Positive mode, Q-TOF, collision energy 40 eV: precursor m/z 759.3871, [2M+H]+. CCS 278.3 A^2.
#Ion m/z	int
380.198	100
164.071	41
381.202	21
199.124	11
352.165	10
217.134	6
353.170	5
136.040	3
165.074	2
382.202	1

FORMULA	C22H25N3O3
SMILES	C1CC(C2C(=O)Nc3ccccc32)CCN1C(=O)c1ccc(C)nc1OCC
